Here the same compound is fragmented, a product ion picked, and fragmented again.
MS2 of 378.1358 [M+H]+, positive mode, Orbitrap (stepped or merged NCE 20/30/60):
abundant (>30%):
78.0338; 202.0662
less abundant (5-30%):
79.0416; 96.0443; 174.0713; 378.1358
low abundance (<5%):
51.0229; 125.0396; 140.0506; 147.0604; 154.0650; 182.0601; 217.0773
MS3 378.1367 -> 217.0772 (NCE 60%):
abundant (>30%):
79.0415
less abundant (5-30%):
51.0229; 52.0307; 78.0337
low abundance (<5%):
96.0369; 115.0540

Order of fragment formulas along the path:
C20H17FN5O2+ -(C8H7N3O)-> C12H10FN2O+
{"formula": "C20H16FN5O2", "smiles": "O=C(Cn1nnc2ccccc21)NCc1ccc(Oc2cccnc2)c(F)c1"}
